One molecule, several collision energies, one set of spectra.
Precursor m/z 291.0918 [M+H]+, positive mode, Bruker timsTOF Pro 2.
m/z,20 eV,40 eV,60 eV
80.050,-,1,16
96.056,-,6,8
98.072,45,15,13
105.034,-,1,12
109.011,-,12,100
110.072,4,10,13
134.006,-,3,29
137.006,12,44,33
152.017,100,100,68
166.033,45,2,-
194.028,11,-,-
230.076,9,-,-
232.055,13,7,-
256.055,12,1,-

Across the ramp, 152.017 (C7H6NOS+) is the base peak at the low end and 109.011 (C6H5S+) at the high end.
What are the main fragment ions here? 256.055 C13H10N3OS+, 232.055 C11H10N3OS+, 194.028 C9H8NO2S+, 166.033 C8H8NOS+, 152.017 C7H6NOS+, 137.006 C7H5OS+, 134.006 C7H4NS+, 109.011 C6H5S+. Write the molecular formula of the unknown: C13H14N4O2S. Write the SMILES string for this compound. Cn1ccc(NC(=O)c2ccccc2SCC(N)=O)n1.
